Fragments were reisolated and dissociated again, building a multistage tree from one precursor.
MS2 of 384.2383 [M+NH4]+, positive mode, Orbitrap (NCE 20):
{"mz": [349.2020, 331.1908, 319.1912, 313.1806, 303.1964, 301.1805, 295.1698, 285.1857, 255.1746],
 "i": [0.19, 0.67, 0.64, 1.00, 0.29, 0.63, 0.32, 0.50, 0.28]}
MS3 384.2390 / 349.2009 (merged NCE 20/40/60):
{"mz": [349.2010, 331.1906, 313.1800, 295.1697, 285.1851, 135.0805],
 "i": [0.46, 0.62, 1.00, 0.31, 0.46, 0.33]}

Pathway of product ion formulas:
C20H34NO6+, minus H5NO gives C20H29O5+
Empirical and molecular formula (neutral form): C20H30O6. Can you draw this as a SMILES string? CC1CCC2(C)C(CC(O)C(O)C23CO3)C1(C)CCC1=CC(O)OC1=O. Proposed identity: challenge-230.
